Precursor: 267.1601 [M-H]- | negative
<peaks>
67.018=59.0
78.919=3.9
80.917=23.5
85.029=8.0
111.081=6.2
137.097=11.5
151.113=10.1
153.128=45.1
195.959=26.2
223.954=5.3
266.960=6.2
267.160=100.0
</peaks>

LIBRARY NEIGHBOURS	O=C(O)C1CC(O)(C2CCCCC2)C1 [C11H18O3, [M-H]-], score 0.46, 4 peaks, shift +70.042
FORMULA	C15H24O4
SMILES	CC1CCC(C(C)C)C(OC(=O)C2CC2C(=O)O)C1
INSTRUMENT	Orbitrap ID-X, MSn scans merged into one pseudo-MS2
COLLISION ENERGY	stepped or merged NCE 20/40/45/60
